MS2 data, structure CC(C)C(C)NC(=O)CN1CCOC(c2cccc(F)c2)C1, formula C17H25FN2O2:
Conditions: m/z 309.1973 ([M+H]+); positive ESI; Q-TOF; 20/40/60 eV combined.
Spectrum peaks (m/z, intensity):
101.0717 7 C4H9N2O+, 103.0550 7, 109.0457 16 C7H6F+, 123.0614 6 C8H8F+, 135.0549 10, 136.0569 6 C8H7FN+, 148.0572 12 C9H7FN+, 149.0647 8 C9H8FN+, 164.0881 25 C10H11FN+, 171.1504 20 C9H19N2O+, 194.0984 94 C11H13FNO+, 309.1977 100 C17H26FN2O2+
